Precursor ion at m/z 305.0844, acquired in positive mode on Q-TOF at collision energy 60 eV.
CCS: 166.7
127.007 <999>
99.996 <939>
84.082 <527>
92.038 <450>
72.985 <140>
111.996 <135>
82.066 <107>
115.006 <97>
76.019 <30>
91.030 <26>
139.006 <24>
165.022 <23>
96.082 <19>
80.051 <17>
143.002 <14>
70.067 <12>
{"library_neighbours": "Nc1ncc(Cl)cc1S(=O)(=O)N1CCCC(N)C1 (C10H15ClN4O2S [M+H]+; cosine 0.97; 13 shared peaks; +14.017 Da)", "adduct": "[M+H]+", "formula": "C11H17ClN4O2S", "fragments": "84.082 C5H10N+; 82.066 C5H8N+", "diagnostic_ions": "84.082 = tetrahydropyridinium (piperidine type)", "rdbe": "5", "smiles": "CNC1CCCN(S(=O)(=O)c2cc(Cl)cnc2N)C1", "name": "5-chloro-3-{[3-(methylamino)piperidin-1-yl]sulfonyl}pyridin-2-amine"}
